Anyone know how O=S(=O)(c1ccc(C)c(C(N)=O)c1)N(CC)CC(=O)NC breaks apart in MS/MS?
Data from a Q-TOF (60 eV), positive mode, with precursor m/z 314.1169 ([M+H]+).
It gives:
65.0389: 12 | 77.0393: 41 | 79.0545: 37 | 89.0390: 100 | 90.0460: 53 | 91.0545: 37 | 105.0333: 4 | 106.0420: 4 | 106.0657: 18 | 107.0496: 3 | 117.0342: 30 | 119.0499: 13 | 130.0658: 18 | 132.0819: 3 | 134.0590: 4
